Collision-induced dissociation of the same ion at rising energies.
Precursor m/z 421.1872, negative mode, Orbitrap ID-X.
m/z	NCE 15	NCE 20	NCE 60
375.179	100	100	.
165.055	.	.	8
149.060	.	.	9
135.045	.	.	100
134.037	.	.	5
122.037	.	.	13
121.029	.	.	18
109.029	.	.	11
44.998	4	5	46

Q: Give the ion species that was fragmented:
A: [M+HCOO]-
Q: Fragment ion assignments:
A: 135.045 C8H7O2-, 122.037 C7H6O2-, 121.029 C7H5O2-, 109.029 C6H5O2-
Q: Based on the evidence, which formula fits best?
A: C21H28O6
Q: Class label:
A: Phenylpropanoids and polyketides > Diarylheptanoids > Linear diarylheptanoids
Q: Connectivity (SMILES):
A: COc1cc(CCC(O)CC(O)CCc2ccc(O)c(OC)c2)ccc1O
Q: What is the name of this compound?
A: 1,7-bis(4-hydroxy-3-methoxyphenyl)heptane-3,5-diol
